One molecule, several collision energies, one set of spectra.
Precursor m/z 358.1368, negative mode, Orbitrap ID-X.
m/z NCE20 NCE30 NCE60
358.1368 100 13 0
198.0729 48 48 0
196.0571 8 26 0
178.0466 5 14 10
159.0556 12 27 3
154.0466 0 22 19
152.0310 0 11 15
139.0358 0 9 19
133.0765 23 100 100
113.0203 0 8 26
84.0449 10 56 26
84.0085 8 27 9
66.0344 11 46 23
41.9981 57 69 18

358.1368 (C19H18F2N3O2-) dominates at low energy and 133.0765 (C8H9N2-) at high energy.
What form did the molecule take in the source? [M-H]-
Based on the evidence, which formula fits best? C19H19F2N3O2
Propose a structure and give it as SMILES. O=C(Nc1ccc2c(n1)CCC2)N1CC(O)CC1c1ccc(F)c(F)c1
